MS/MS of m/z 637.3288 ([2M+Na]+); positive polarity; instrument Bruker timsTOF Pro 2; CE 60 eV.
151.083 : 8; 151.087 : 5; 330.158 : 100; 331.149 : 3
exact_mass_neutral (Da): 307.1696
Which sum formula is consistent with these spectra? C16H22FN3O2
Determine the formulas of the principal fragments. 151.087 C8H11N2O+
Molecular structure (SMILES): CNC(=O)C1CCCN1C(=O)NCCCc1cccc(F)c1
